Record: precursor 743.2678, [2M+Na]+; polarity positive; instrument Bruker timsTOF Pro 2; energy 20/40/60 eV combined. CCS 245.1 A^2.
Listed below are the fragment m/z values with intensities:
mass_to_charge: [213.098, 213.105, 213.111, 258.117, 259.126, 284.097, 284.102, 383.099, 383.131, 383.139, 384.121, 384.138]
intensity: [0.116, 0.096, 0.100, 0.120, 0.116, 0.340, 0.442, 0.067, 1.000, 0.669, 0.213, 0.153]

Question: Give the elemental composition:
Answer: C15H19F3N4O3
Question: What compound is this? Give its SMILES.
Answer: CCNC(=O)c1ccc(C)c(NCC(=O)NC(=O)NCC(F)(F)F)c1
